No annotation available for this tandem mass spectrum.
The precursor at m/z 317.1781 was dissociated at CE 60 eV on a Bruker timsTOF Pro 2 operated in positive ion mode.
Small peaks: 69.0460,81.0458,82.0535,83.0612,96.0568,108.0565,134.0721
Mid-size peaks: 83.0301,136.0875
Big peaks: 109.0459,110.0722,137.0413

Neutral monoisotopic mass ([M+H]+): 317.1781 - 1.0073 = 316.1708 Da
Accurate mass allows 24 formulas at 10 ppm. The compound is C17H21FN4O (+2.8 ppm, 9 rings plus double bonds).
Breaking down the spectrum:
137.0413 C8H6FO+, loss of C9H16N4
109.0459 C7H6F+, loss of C10H16N4O; fluorobenzyl
83.0612 C4H7N2+, loss of C13H15FN2O
82.0535 C4H6N2+, loss of C13H16FN2O
Fragment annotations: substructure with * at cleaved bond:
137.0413 *C(=O)c1cccc(C)c1F
109.0459 *c1cccc(C)c1F
83.0612 *c1nccn1C
82.0535 *c1nccn1C
Matched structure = 2-fluoro-3-methyl-N-[1-(1-methyl-1H-imidazol-2-yl)piperidin-4-yl]benzamide, C17H21FN4O, Cc1cccc(C(=O)NC2CCN(c3nccn3C)CC2)c1F
